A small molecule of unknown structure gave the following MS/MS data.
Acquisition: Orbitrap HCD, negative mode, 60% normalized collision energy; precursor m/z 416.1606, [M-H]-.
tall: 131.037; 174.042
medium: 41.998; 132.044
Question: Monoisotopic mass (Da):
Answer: 417.1689
Question: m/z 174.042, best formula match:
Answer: C9H6N2O2-
Question: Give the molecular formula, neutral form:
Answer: C24H23N3O4
Question: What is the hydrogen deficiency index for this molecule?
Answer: 15
Question: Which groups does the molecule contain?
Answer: amide; methoxy; benzene ring; indole; furan
Question: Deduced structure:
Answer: COc1ccc2cc(C(=O)NC(Cc3ccccc3)C(=O)NCc3ccco3)[nH]c2c1
